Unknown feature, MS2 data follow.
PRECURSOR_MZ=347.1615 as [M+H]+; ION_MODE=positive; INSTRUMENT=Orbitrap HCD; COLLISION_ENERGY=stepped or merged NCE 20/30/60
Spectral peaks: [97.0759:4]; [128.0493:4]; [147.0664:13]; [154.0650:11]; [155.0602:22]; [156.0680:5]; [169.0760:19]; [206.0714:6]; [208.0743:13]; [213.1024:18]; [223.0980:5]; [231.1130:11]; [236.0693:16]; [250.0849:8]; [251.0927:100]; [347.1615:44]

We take [M+H]+, so the intact neutral weighs 347.1615 - 1.0073 = 346.1542 Da.
Got 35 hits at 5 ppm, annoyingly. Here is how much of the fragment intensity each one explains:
C19H18N6O 0.0 ppm, 96%
C15H23FN2O6 +0.6 ppm, 57%
C19H26N2S2 +1.4 ppm, 74%
Assigning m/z 213.1024 as C13H13N2O+ works for C19H18N6O; the same peak has no subformula in C19H26N2S2.
Consensus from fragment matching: C19H18N6O (0.0 ppm error, RDBE 14).
Taking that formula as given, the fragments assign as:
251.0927 C14H11N4O+, loss of C5H8N2
236.0693 C13H8N4O+, loss of C6H11N2
213.1024 C13H13N2O+, loss of C6H6N4
208.0743 C12H8N4+, loss of C7H11N2O
169.0760 C11H9N2+, loss of C8H10N4O
Fragment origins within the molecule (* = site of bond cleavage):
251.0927 *Cc1cccc(C(=O)Nc2cn3cccnc3n2)c1
236.0693 *c1cccc(C(=O)Nc2cn3cccnc3n2)c1
213.1024 *C(=O)c1cccc(Cn2nc(C)cc2C)c1
In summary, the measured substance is Cc1cc(C)n(Cc2cccc(C(=O)Nc3cn4cccnc4n3)c2)n1, of composition C19H18N6O.
